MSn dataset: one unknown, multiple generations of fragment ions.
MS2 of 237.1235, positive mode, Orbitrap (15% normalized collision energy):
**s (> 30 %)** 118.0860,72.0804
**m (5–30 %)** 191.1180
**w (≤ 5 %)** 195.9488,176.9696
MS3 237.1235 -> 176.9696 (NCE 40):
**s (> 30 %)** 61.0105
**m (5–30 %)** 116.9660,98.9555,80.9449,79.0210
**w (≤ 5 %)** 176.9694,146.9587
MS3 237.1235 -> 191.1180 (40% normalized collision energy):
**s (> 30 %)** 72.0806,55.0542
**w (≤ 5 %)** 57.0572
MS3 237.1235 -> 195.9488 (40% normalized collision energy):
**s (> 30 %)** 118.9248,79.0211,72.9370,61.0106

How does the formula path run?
C12H17N2O3+ -(CH2O2)-> C11H15N2O+
In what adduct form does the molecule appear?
[M+H]+
Empirical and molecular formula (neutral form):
C12H16N2O3
Report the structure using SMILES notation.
CC(C)C(NC(=O)Nc1ccccc1)C(=O)O
